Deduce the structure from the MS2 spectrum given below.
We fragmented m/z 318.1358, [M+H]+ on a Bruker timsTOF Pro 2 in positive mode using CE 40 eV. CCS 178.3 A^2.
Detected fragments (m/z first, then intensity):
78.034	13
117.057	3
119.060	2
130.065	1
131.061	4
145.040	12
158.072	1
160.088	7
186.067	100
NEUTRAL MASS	317.1277
PRECURSOR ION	C18H16N5O+
FRAGMENTS	186.067 C10H8N3O+, 160.088 C9H10N3+, 131.061 C8H7N2+, 78.034 C5H4N+
FORMULA	C18H15N5O
RDBE	14
GROUPS	amide; benzene ring; pyridine; indole; pyrazole
SMILES	Cc1c(C(=O)Nc2cccc3[nH]ccc23)cnn1-c1ccccn1
NAME	N-(1H-indol-4-yl)-5-methyl-1-(pyridin-2-yl)-1H-pyrazole-4-carboxamide
